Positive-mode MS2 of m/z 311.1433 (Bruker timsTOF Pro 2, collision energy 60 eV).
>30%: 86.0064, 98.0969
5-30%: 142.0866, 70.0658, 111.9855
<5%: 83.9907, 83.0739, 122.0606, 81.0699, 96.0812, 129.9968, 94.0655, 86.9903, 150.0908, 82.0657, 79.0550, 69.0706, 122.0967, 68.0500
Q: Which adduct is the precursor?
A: [M+H]+
Q: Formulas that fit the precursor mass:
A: C20H19FO2 (-2.9 ppm), C15H22N2O3S (+2.9 ppm), C15H22F4S (-5.8 ppm), C17H23ClO3 (+7.9 ppm); 35 CHNOPSFCl formulas within 10 ppm
Q: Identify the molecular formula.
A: C15H22N2O3S
Q: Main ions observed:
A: 142.0866 C7H12NO2+, 122.0606 C7H8NO+, 111.9855 C4H2NOS+, 98.0969 C6H12N+, 86.0064 C3H4NS+, 83.9907 C3H2NS+, 83.0739 C5H9N+, 81.0699 C6H9+
Q: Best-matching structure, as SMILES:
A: CC1CCCN(C(=O)c2cncs2)C1C(=O)OC(C)(C)C
Q: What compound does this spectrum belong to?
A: tert-butyl 3-methyl-1-(1,3-thiazole-5-carbonyl)piperidine-2-carboxylate
